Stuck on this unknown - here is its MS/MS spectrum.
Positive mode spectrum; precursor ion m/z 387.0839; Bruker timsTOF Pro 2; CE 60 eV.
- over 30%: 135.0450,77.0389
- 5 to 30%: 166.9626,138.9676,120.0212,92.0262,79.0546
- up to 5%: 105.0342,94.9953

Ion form [M+H]+; neutral M computed as 387.0839 - 1.0073 = 386.0766.
Elemental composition C19H18N2O3S2 (+1.9 ppm, RDBE 12), picked from 198 formulas within 10 ppm.
Subformula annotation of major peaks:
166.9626 C7H3OS2+, loss of C12H16N2O2
138.9676 C6H3S2+, loss of C13H16N2O3
135.0450 C8H7O2+, loss of C11H12N2OS2; methylenedioxybenzyl or methoxybenzoyl
120.0212 C7H4O2+, loss of C12H15N2OS2
92.0262 C6H4O+, loss of C13H15N2O2S2
79.0546 C6H7+, loss of C13H12N2O3S2
77.0389 C6H5+, loss of C13H14N2O3S2; phenyl
Portions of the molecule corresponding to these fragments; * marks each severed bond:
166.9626 *C(=O)c1cc2sccc2s1
138.9676 *c1cc2sccc2s1
135.0450 *C(=O)c1ccccc1OC
120.0212 *Oc1ccccc1C(*)=O
Taken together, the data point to C1CN(C(=O)c2ccccc2OC)CCN1C(=O)c1cc2sccc2s1 (C19H18N2O3S2).
